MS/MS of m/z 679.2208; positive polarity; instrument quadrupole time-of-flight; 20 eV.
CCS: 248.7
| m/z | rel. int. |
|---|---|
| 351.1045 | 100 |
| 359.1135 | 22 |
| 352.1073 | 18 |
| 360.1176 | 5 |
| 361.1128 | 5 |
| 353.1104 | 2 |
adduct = [2M+Na]+
formula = C14H15F3N4O2
